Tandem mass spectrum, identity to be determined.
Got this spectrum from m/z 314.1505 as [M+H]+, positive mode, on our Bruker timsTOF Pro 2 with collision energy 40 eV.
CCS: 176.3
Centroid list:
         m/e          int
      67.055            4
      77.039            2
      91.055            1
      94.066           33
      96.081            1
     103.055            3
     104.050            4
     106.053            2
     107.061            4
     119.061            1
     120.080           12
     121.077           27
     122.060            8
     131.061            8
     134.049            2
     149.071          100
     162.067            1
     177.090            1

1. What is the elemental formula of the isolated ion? C17H20N3O3+
2. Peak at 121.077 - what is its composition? C7H9N2+
3. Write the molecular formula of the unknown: C17H19N3O3
4. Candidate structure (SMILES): N(C(=O)c1cncnc1C(C)C)C(Cc1ccccc1)C(=O)O
